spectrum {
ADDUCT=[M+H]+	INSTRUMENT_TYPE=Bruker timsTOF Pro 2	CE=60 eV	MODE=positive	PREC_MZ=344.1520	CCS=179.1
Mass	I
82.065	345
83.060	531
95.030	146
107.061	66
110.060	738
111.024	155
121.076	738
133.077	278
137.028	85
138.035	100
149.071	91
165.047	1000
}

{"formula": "C17H18FN5O2", "smiles": "CN1C(=O)CC(CNc2nc3cc(F)ccc3o2)C1c1nccn1C"}
